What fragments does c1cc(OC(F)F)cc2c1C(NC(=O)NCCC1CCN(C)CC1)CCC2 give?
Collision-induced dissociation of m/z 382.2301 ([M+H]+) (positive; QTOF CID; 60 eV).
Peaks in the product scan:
short (up to 5%) | 132.058; 134.054
medium (5 to 30%) | 91.056; 107.050; 109.046; 119.086; 127.055; 128.063; 149.077; 157.046; 157.067; 169.134
tall (over 30%) | 126.129; 129.071; 147.081; 197.078
Collision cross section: 182.8
